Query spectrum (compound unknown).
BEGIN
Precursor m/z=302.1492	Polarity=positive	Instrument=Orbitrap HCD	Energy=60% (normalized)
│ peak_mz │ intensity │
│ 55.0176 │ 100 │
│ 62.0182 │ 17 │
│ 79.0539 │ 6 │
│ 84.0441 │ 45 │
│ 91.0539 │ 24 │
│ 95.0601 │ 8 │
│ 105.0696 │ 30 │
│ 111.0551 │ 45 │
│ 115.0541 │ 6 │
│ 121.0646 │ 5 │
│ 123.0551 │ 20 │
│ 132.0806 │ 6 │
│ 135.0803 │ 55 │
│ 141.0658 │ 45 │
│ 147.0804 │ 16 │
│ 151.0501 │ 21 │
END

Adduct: [M+H]+
Formula: C16H19N3O3
Smiles: COc1ccccc1CCNC(=O)Cn1cnc(C)cc1=O
